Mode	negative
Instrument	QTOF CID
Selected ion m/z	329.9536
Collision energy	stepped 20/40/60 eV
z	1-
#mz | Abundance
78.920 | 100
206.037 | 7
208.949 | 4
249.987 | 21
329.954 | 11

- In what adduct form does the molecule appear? [M-H]-
- Composition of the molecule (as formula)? C12H11BrClNO3
- Tentative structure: O=C(O)CN(C(=O)c1cc(Cl)cc(Br)c1)C1CC1
